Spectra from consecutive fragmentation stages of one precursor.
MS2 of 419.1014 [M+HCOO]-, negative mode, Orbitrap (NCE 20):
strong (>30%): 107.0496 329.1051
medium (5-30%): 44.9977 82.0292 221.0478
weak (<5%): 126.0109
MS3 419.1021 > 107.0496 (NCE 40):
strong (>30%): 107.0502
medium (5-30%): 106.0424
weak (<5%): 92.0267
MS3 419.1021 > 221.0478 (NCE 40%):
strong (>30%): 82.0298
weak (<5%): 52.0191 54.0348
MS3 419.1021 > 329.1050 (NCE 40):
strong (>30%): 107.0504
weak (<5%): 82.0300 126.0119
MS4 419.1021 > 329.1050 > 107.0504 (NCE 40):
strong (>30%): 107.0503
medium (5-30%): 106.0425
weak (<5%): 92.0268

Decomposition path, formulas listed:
C20H20ClN2O6- -(C13H13ClN2O5)-> C7H7O-
C20H20ClN2O6- -(C9H10O5)-> C11H10ClN2O-
C20H20ClN2O6- -(C2H2O4)-> C18H18ClN2O2- -(C11H11ClN2O)-> C7H7O-
Question: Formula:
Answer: C19H19ClN2O4
Question: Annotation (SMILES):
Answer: Cc1ccccc1OCC(=O)NCC1CN(c2cccc(Cl)c2)C(=O)O1
